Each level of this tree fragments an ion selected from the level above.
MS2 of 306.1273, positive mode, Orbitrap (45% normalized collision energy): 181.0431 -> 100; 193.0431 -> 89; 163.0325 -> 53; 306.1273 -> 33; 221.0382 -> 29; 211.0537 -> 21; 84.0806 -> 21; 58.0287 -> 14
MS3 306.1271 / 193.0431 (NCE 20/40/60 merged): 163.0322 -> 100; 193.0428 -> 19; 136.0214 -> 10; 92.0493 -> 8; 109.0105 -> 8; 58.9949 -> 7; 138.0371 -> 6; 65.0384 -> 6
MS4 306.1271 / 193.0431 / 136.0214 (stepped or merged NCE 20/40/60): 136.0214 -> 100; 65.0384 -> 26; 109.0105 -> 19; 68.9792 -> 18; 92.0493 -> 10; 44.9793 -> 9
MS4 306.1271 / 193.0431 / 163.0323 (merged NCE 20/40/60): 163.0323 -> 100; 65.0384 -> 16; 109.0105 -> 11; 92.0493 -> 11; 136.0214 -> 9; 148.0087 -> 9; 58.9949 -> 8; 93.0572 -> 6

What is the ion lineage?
C15H20N3O2S+, minus C6H11NO gives C9H9N2OS+, minus C2H3NO gives C7H6NS+
C15H20N3O2S+, minus C6H11NO gives C9H9N2OS+, minus CH2O gives C8H7N2S+
adduct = [M+H]+
formula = C15H19N3O2S
smiles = c1(=O)c2c(C)c(C)sc2ncn1CC(=O)NC1CCCC1
